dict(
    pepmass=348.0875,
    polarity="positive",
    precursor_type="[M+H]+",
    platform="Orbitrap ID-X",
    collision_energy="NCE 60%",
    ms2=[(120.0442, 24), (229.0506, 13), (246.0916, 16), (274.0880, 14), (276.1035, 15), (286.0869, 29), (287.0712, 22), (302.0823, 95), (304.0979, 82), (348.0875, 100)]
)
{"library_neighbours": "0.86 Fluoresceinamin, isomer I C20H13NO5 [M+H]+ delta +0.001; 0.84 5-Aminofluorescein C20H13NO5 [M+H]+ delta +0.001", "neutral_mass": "347.0794", "formula": "C20H13NO5", "neutral_losses": "CO2 (carbon dioxide) to 304.0979; CH2O2 (formic acid (or H2O + CO)) to 302.0823", "smiles": "Oc1ccc2c(c1)Oc1cc(O)ccc1C21OC(=O)c2ccc(N)cc21", "name": "6-Aminofluorescein"}
